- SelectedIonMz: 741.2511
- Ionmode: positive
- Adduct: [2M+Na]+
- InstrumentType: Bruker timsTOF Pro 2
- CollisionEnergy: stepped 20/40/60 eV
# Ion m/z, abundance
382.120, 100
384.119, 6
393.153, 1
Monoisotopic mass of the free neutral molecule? 359.1304. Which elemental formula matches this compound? C18H21N3O3S. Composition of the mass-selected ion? C36H42N6NaO6S2+. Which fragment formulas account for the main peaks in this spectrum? 382.120 C18H21N3NaO3S+. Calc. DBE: 10.
